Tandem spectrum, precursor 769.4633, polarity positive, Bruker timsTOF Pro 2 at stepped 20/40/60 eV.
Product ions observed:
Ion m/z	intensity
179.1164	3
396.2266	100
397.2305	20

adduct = [2M+Na]+
neutral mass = 373.2365
precursor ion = C42H62N6NaO6+
fragments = 396.2266 C21H31N3NaO3+; 179.1164 C8H16N2NaO+
formula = C21H31N3O3
rdbe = 8
groups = amide, methoxy, urea, benzene ring, piperidine
smiles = c1ccc(OC)c(C2(CNC(=O)N3CCC(CC(=O)NC)CC3)CCC2)c1
